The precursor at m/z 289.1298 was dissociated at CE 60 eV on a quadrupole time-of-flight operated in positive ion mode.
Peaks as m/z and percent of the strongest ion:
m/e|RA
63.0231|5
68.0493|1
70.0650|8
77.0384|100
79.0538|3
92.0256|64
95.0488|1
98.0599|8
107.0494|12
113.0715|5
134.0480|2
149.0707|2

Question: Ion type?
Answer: [M+H]+
Question: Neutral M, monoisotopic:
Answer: 288.1222
Question: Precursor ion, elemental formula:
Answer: C14H17N4O3+
Question: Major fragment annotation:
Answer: 113.0715 C5H9N2O+; 107.0494 C7H7O+; 98.0599 C5H8NO+; 92.0256 C4H2N3+; 77.0384 C6H5+; 70.0650 C4H8N+; 63.0231 C5H3+
Question: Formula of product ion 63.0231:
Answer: C5H3+
Question: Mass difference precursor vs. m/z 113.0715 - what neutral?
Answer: C9H8N2O2
Question: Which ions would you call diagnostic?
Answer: 77.0384 = phenyl, 70.0650 = pyrrolinium (proline/pyrrolidine immonium)
Question: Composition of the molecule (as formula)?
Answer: C14H16N4O3
Question: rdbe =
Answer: 9
Question: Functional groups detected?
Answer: lactam; methoxy; aniline nitrogen; benzene ring
Question: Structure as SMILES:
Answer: COc1cccc(-c2noc(NC3CCN(C)C3=O)n2)c1
